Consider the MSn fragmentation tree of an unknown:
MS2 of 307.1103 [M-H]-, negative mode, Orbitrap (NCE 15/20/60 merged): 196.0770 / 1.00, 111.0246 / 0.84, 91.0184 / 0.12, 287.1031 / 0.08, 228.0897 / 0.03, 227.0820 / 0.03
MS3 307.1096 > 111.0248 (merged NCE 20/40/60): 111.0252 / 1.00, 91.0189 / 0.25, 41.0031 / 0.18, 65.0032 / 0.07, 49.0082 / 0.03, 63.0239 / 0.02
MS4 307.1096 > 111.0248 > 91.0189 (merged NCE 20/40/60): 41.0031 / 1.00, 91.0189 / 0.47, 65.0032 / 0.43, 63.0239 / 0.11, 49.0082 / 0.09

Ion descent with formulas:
C15H16FN2O4- -(C9H12N2O3)-> C6H4FO- -(FH)-> C6H3O-
formula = C15H17FN2O4
smiles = CCCN(C(=O)c1c(O)cccc1F)C1CC(=O)N(C)C1=O
